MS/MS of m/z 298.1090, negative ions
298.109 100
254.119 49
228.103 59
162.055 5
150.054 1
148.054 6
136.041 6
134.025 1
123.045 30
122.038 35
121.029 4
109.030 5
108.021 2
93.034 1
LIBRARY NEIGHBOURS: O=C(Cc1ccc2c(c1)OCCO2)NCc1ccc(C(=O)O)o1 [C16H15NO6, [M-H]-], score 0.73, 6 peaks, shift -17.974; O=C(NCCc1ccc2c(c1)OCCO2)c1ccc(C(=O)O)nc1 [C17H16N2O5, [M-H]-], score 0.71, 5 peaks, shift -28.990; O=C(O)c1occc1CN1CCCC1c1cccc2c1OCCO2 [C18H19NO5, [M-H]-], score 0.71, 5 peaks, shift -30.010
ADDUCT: [M-H]-
FORMULA: C17H17NO4
SMILES: O=C(O)c1ccc(CNCc2cccc3c2OCCO3)cc1
INSTRUMENT: Bruker timsTOF Pro 2
COLLISION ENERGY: 20/40/60 eV combined
CCS: 171.3
